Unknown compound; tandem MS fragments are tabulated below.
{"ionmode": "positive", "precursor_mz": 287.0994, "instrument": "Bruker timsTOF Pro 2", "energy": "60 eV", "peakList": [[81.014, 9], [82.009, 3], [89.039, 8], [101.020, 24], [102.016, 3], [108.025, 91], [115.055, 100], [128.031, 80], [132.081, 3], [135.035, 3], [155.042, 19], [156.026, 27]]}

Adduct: [M+H]+
Formula: C16H12F2N2O
Smiles: N#Cc1cc(F)c(NC2c3ccccc3CC2O)c(F)c1
